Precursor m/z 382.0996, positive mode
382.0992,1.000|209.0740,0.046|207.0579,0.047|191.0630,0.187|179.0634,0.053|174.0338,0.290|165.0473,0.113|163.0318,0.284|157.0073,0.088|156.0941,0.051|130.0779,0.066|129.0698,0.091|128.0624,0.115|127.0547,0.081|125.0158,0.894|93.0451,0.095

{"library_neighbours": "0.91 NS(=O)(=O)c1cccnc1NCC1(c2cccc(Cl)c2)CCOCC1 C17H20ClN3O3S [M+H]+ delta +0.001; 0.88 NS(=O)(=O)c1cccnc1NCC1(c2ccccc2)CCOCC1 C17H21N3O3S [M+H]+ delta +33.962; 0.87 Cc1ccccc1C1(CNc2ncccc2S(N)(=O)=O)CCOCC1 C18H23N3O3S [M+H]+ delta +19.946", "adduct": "[M+H]+", "candidate_formulas": "C17H20ClN3O3S (+2.4 ppm), C15H17ClFN7S (-4.1 ppm), C13H20ClN3O8 (-4.1 ppm), C12H24Cl2F2N3O2P (-7.4 ppm), C9H19Cl2F2N7O3 (+7.5 ppm); 151 CHNOPSFCl formulas within 10 ppm", "formula": "C17H20ClN3O3S", "fragments": "165.0473 C10H10Cl+, 128.0624 C10H8+, 125.0158 C7H6Cl+", "diagnostic_ions": "125.0158 = chlorobenzyl", "smiles": "NS(=O)(=O)c1cccnc1NCC1(c2ccc(Cl)cc2)CCOCC1", "instrument": "Bruker timsTOF Pro 2", "collision_energy": "stepped 20/40/60 eV", "ccs": "183.2"}
